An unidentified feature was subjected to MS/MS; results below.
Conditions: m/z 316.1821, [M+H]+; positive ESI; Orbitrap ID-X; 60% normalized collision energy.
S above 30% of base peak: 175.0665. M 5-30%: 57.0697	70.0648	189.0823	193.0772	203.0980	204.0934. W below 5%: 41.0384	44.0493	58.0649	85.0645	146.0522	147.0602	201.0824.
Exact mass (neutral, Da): 315.1747. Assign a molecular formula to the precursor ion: C18H23FN3O+. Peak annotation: 203.0980 C12H12FN2+, 175.0665 C10H8FN2+, 57.0697 C4H9+. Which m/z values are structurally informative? 57.0697 = butyl cation. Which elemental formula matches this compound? C18H22FN3O. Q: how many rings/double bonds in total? 9. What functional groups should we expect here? amide; benzene ring; pyrazole; aryl fluoride. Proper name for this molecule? 1-[2-(4-FLUOROPHENYL)-4H,5H,6H,7H,8H-PYRAZOLO[1,5-A][1,4]DIAZEPIN-5-YL]PENTAN-1-ONE. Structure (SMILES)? CCCCC(=O)N1CCCn2nc(-c3ccc(F)cc3)cc2C1.
